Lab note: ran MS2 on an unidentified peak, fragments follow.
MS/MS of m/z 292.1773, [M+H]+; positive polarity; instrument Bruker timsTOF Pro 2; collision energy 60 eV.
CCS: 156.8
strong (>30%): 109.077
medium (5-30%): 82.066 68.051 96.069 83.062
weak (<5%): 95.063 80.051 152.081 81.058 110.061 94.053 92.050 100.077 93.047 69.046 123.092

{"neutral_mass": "291.1695", "precursor_ion": "C14H22N5O2+", "fragments": "109.077 C6H9N2+, 96.069 C5H8N2+, 83.062 C4H7N2+, 82.066 C5H8N+, 80.051 C5H6N+, 68.051 C4H6N+", "formula": "C14H21N5O2", "smiles": "c1(C)noc(C)c1CN(C)C(=O)NCCc1cnn(C)c1"}
